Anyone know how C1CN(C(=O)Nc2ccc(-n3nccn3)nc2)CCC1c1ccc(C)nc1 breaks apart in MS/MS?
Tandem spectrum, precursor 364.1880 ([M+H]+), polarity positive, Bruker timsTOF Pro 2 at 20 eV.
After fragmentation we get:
tall (30-100%): 177.139, 188.057, 364.189
medium (5-30%): 203.118
